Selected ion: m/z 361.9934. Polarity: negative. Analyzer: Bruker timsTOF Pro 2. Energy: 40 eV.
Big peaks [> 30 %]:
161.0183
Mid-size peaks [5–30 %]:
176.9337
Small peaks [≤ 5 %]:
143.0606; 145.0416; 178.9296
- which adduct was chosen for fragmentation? [M-H]-
- What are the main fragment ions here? 161.0183 C8H5N2S-
- Which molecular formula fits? C16H11Cl2N3OS
- double_bond_equivalents: 12
- Functional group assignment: amide, thioether, benzene ring, pyrimidine, aryl chloride
- Resolved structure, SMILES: O=C(CSc1ncnc2ccccc12)Nc1c(Cl)cccc1Cl
